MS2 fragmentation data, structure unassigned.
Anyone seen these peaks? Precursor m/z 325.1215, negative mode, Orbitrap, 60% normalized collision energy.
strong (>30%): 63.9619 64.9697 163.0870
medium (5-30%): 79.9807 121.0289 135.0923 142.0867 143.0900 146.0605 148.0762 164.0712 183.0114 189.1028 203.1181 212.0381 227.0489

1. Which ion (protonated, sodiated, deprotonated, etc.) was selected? [M-H]-
2. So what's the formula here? C15H22N2O4S
3. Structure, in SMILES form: CN(C)C(=O)c1cccc(S(=O)(=O)NC2CCCOCC2)c1
